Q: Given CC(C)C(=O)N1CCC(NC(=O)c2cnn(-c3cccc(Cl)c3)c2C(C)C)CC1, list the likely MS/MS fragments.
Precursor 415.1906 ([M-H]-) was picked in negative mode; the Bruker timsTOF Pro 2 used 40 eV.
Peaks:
peak_list <- data.frame(mz = c(92.052, 126.012, 219.070, 220.069),
  height = c(3, 100, 57, 3),
  annotation = c("C6H6N-", NA, "C12H12ClN2-", NA))
Ion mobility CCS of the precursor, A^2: 215.2
